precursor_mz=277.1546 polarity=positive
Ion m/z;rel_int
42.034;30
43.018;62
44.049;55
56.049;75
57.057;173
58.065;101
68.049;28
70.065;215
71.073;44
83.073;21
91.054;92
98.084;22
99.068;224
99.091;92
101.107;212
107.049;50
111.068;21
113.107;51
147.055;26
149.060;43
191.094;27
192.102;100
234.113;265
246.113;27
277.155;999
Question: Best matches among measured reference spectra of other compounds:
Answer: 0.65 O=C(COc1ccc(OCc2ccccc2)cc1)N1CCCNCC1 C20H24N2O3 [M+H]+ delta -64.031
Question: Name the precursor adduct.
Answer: [M+H]+
Question: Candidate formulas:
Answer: C15H20N2O3 (-0.2 ppm), C13H22F2N2S (+0.5 ppm), C10H21ClN6O (+2.8 ppm), C9H21N6O2P (+3.5 ppm), C10H20F4N2O2 (+4.5 ppm); 7 CHNOPSFCl formulas within 5 ppm
Question: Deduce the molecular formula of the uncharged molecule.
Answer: C15H20N2O3
Question: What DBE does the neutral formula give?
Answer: 7
Question: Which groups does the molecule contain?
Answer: amide; ketone; tertiary amine; benzene ring; piperazine
Question: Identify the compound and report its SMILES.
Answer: CC(=O)c1ccc(OCC(=O)N2CCN(C)CC2)cc1
Question: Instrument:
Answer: Orbitrap ID-X
Question: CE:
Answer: stepped or merged NCE 20/30/60
